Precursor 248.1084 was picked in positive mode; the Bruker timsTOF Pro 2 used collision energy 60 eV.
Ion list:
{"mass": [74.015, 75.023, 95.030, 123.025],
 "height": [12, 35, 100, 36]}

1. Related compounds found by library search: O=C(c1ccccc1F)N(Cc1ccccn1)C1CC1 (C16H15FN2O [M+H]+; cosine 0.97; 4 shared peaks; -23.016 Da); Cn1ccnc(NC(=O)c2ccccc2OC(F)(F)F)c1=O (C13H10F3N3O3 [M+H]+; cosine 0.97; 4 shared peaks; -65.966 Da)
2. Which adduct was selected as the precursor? [M+H-H2O]+
3. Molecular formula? C14H16FNO3
4. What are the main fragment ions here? 123.025 C7H4FO+, 95.030 C6H4F+, 75.023 C6H3+
5. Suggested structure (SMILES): CC(CN(C(=O)c1ccccc1F)C1CC1)C(=O)O
6. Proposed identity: 3-[N-cyclopropyl-1-(2-fluorophenyl)formamido]-2-methylpropanoic acid
